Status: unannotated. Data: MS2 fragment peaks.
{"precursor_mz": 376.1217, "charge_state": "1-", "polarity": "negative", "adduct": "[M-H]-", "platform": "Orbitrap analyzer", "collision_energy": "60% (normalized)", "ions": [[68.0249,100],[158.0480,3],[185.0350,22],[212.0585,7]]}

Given [M-H]-, one obtains M = 376.1217 + 1.0073 = 377.1290 Da.
53 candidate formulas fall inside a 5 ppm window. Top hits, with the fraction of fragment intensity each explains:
C20H16FN5O2 +0.5 ppm, 100%
C21H20N3O2P -0.9 ppm, 100%
C17H20ClF4N3 +2.1 ppm, 100%
C17H17F2N5O3 -2.6 ppm, 100%
C23H15N5O +3.5 ppm, 100%
C20H16FN5O2 or C23H15N5O? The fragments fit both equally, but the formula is C20H16FN5O2 (+0.5 ppm, RDBE 15).
Fragments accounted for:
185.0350 C10H5N2O2-, loss of C10H10FN3
68.0249 C2H2N3-, loss of C18H13FN2O2
Which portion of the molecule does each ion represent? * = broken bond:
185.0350 *Oc1ccc(NC(*)=O)c2cnccc12
68.0249 *n1ccnn1
Output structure O=C(CCn1ccnn1)Nc1ccc(Oc2ccc(F)cc2)c2ccncc12, formula C20H16FN5O2.
